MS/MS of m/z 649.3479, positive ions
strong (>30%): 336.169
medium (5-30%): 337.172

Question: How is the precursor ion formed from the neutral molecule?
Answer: [2M+Na]+
Question: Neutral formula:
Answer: C18H23N3O2
Question: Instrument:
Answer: Bruker timsTOF Pro 2
Question: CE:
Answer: 40 eV
Question: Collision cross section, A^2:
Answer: 241.5
